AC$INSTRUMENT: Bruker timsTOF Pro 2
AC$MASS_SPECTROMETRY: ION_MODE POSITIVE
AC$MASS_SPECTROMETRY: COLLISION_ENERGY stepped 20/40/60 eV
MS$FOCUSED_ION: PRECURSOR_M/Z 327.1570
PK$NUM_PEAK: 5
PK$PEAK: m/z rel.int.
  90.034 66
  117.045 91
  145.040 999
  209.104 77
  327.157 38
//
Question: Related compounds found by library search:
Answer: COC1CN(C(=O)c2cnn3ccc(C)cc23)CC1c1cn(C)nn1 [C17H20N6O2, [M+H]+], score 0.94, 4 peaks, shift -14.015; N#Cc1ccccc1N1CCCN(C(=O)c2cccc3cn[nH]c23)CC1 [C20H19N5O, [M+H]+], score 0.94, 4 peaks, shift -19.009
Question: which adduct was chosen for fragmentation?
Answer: [M+H]+
Question: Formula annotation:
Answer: C16H18N6O2
Question: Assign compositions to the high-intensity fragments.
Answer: 209.104 C9H13N4O2+, 145.040 C8H5N2O+, 117.045 C7H5N2+
Question: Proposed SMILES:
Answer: COC1CN(C(=O)c2cnn3ccccc23)CC1c1cn(C)nn1
